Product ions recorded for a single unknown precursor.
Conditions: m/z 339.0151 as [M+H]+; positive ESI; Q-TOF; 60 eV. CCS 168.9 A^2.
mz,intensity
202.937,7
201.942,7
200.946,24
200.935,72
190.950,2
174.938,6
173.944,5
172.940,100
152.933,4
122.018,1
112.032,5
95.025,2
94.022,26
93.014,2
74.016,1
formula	C14H12BrFN2O2
smiles	COc1ncc(C)cc1NC(=O)c1ccc(F)cc1Br
